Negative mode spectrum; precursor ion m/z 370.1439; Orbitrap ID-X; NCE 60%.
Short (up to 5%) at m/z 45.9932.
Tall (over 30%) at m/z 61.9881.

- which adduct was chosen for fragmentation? [M+Cl]-
- Molecule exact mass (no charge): 335.1746
- So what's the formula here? C19H21N5O
